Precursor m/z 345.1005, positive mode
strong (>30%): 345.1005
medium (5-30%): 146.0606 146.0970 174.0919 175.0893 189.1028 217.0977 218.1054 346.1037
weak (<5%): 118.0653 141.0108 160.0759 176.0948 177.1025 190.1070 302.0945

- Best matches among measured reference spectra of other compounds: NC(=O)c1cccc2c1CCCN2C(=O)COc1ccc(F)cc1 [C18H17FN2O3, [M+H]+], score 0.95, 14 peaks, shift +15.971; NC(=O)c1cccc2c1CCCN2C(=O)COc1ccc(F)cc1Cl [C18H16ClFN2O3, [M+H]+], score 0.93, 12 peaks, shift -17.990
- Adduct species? [M+H]+
- Enter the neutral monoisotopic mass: 344.0928
- Suggest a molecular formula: C18H17ClN2O3
- Assign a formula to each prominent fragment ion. 218.1054 C12H14N2O2+; 217.0977 C12H13N2O2+; 189.1028 C11H13N2O+; 176.0948 C10H12N2O+; 174.0919 C11H12NO+; 160.0759 C10H10NO+; 146.0970 C10H12N+; 146.0606 C9H8NO+
- How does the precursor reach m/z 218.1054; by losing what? C6H4ClO
- Proposed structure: NC(=O)c1cccc2c1CCCN2C(=O)COc1ccccc1Cl
- State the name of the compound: 1-[2-(2-chlorophenoxy)acetyl]-1,2,3,4-tetrahydroquinoline-5-carboxamide
- Instrument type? Bruker timsTOF Pro 2
- CE: 20 eV
- CCS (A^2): 179.6
